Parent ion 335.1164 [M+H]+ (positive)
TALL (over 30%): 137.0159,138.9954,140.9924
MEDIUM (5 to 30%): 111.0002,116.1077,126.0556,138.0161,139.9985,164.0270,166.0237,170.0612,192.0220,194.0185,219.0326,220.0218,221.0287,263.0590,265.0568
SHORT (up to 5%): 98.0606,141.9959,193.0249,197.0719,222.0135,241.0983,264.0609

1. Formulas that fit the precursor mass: C17H19ClN2O3 (+2.1 ppm), C9H24Cl2N6OS (-5.4 ppm), C10H16ClFN8O2 (+6.7 ppm), C17H22Cl2F2 (+7.4 ppm), C14H23ClN2O3S (-8.0 ppm); 82 CHNOPSFCl formulas within 10 ppm
2. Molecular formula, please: C17H19ClN2O3
3. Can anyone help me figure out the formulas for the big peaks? 263.0590 C13H12ClN2O2+, 219.0326 C11H8ClN2O+, 192.0220 C10H7ClNO+, 164.0270 C9H7ClN+, 126.0556 C6H8NO2+
4. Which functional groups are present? amide; benzene ring; morpholine; aryl chloride
5. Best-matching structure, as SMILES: CC1(C)COCCN1C(=O)Cc1coc(-c2ccc(Cl)cc2)n1
6. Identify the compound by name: 2-[2-(4-chlorophenyl)-1,3-oxazol-4-yl]-1-(3,3-dimethylmorpholin-4-yl)ethan-1-one
7. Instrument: Bruker timsTOF Pro 2
8. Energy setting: 40 eV
9. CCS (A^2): 181.8
